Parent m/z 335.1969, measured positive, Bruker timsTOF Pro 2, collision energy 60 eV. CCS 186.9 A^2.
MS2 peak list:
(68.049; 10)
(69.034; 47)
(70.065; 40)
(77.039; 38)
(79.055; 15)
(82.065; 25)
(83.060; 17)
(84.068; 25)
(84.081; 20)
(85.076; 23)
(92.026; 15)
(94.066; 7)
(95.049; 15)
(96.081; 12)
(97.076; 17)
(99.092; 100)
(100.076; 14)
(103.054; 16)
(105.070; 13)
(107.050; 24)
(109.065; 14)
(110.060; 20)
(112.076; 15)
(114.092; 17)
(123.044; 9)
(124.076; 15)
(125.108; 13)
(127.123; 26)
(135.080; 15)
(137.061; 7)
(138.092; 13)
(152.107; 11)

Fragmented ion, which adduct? [M+H]+
Determine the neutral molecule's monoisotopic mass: 334.1893
Formula, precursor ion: C18H27N2O4+
Which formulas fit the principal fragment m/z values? 127.123 C7H15N2+, 99.092 C5H11N2+, 77.039 C6H5+, 70.065 C4H8N+, 69.034 C4H5O+
What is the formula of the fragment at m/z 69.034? C4H5O+
Precursor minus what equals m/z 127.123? C11H12O4
Do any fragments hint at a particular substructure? 77.039 = phenyl
What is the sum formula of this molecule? C18H26N2O4
Compute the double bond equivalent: 7
Does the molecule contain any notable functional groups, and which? amide, alcohol, methoxy, tertiary amine, benzene ring, piperazine
Any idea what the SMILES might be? COc1ccc(OCC(O)CN2CCN(C(=O)C3CC3)CC2)cc1
